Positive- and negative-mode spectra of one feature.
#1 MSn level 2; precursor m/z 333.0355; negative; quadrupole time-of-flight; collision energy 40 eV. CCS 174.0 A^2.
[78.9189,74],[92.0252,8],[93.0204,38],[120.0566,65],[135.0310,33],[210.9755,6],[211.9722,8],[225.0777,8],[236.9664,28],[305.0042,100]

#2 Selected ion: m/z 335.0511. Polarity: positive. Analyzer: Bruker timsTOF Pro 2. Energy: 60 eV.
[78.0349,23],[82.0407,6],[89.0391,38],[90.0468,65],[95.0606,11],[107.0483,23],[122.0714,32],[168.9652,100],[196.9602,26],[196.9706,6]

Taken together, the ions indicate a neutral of 334.0428 from 333.0355 as [M-H]-, 334.0438 from 335.0511 as [M+H]+.
Question: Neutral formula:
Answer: C14H15BrN4O
Question: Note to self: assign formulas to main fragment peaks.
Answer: from the [M-H]- precursor, 305.0042 C12H10BrN4O-, 135.0310 C5H3N4O-, 120.0566 C6H6N3-, 93.0204 C3HN4-, 78.9189 Br-
Question: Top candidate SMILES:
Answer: Cc1ccc(C(=O)NC2(c3nnc[nH]3)CCC2)cc1Br
Question: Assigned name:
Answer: 3-bromo-4-methyl-N-[1-(4H-1,2,4-triazol-3-yl)cyclobutyl]benzamide
